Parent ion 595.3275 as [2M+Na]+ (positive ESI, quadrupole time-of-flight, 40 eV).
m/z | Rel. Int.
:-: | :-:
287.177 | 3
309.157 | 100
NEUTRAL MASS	286.1681
FORMULA	C17H22N2O2
FRAGMENTS	309.157 C17H22N2NaO2+
